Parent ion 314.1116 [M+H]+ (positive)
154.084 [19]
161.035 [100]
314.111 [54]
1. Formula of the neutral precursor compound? C14H14F3N3O2
2. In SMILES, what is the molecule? CC1(CC(F)(F)F)CN(C(=O)c2c[nH]nc2-c2ccoc2)C1
3. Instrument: Bruker timsTOF Pro 2
4. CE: 20 eV
5. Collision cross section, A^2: 166.2
